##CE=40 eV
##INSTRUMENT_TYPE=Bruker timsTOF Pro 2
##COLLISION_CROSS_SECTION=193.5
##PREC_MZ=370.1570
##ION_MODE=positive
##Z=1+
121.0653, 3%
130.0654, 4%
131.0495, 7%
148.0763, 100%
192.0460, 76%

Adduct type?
[M+H]+
Determine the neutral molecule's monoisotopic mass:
369.1489
Molecular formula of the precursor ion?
C20H21FN3O3+
Propose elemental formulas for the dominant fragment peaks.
192.0460 C10H7FNO2+; 131.0495 C9H7O+; 130.0654 C9H8N+
Which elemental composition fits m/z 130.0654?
C9H8N+
Loss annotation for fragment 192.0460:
C10H14N2O
Which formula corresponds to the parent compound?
C20H20FN3O3
Unsaturation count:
12
What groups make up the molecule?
amide, lactam, benzene ring, pyridine, aryl fluoride
Resolved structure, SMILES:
CN(C(=O)c1cc2c(cc1F)NC(=O)CC2)C1CCOC1c1cccnc1
Identified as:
7-fluoro-N-methyl-2-oxo-N-[(2R,3S)-2-(pyridin-3-yl)oxolan-3-yl]-1,2,3,4-tetrahydroquinoline-6-carboxamide
